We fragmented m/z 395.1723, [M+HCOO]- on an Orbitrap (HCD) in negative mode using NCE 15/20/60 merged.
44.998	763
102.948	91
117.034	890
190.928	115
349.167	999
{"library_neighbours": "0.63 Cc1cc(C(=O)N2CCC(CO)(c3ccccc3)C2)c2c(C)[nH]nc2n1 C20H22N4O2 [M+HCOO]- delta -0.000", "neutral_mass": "350.1743", "formula": "C20H22N4O2", "fragments": "349.167 C20H21N4O2-, 117.034 C8H5O-", "neutral_losses": "CH2O2 (formic acid from the adduct) to 349.167", "smiles": "Cc1cc(N2CCC(NC(=O)c3cc4ccccc4o3)CC2)nc(C)n1"}
